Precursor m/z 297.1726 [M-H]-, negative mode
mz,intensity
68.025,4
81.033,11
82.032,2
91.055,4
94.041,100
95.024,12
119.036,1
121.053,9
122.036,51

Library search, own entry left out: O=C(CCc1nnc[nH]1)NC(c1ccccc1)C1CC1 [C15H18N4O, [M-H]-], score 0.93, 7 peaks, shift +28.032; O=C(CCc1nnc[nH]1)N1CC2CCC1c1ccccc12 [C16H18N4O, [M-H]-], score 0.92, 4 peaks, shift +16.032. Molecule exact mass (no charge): 298.1794. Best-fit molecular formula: C17H22N4O. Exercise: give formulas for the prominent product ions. 122.036 C5H4N3O-, 121.053 C5H5N4-, 94.041 C4H4N3-. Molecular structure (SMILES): O=C(CCc1nnc[nH]1)NC1(Cc2ccccc2)CCCC1. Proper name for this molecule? N-(1-benzylcyclopentyl)-3-(4H-1,2,4-triazol-3-yl)propanamide. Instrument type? Bruker timsTOF Pro 2. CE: 60 eV. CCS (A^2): 171.7.
